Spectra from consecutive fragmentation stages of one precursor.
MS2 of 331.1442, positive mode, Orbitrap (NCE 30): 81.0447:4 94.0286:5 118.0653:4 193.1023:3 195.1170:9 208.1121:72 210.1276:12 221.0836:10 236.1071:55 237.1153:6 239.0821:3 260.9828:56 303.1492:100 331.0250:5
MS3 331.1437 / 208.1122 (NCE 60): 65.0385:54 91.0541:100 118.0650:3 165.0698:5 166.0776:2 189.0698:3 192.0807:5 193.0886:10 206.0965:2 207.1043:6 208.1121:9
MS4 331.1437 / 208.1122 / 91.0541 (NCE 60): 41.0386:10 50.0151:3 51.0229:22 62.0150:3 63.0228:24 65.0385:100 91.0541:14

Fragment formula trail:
C21H19N2O2+, minus C6H5NO2 gives C15H14N+, minus C8H7N gives C7H7+
Question: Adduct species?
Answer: [M+H-H2O]+
Question: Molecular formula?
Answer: C21H20N2O3
Question: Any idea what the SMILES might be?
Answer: Cc1ccc(C(O)(C(=O)NN=Cc2ccco2)c2ccc(C)cc2)cc1
